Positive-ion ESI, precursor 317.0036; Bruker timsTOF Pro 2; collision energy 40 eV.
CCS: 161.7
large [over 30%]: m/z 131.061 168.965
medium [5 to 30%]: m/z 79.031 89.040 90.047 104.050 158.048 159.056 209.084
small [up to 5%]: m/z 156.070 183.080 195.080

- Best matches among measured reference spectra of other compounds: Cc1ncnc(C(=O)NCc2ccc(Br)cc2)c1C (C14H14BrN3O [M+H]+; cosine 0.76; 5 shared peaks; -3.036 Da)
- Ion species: [M+H]+
- Elemental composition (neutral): C13H9BrN4O
- What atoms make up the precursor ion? C13H10BrN4O+
- Which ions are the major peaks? 168.965 C7H6Br+; 131.061 C8H7N2+; 90.047 C7H6+
- Compound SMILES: n1ccncc1-c1nc(Cc2cccc(Br)c2)no1
- What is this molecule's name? 2-{3-[(3-bromophenyl)methyl]-1,2,4-oxadiazol-5-yl}pyrazine
